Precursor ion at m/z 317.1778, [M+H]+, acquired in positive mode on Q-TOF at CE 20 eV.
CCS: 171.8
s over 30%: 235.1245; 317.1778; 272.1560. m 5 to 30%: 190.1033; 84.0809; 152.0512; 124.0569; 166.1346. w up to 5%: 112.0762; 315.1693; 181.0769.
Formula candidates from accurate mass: C17H21FN4O (+1.8 ppm), C17H24N4S (-5.2 ppm), C20H20N4 (+5.5 ppm); 25 CHNOPSFCl formulas within 10 ppm
Neutral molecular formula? C17H21FN4O
Best-matching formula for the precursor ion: C17H22FN4O+
Can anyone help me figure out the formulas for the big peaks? 272.1560 C16H19FN3+, 235.1245 C13H16FN2O+, 190.1033 C12H13FN+
Does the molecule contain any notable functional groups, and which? amide; tertiary amine; benzene ring; pyrrolidine; pyrazole; aryl fluoride
Any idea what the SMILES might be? C1CCN(C(C(N)=O)c2ccc(F)cc2)C1Cn1cc(C)cn1
Which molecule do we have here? 2-(4-fluorophenyl)-2-{2-[(4-methyl-1H-pyrazol-1-yl)methyl]pyrrolidin-1-yl}acetamide
